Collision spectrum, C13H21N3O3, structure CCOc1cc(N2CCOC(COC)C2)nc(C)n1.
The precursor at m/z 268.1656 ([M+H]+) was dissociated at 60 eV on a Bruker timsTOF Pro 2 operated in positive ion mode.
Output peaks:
68.014 -- 7.2; 79.030 -- 7.9 [C4H3N2+]; 82.030 -- 6.1 [C4H4NO+]; 94.030 -- 15.4 [C5H4NO+]; 96.045 -- 6.2 [C5H6NO+]; 97.040 -- 39.5; 98.061 -- 6.4 [C5H8NO+]; 109.041 -- 8.8 [C5H5N2O+]; 110.048 -- 20.7 [C5H6N2O+]; 110.061 -- 8.9 [C6H8NO+]; 111.056 -- 23.4 [C5H7N2O+]; 124.063 -- 6.2 [C6H8N2O+]; 137.072 -- 7.6 [C7H9N2O+]; 138.067 -- 100.0 [C6H8N3O+]; 164.083 -- 6.7 [C8H10N3O+]; 166.099 -- 11.1 [C8H12N3O+]
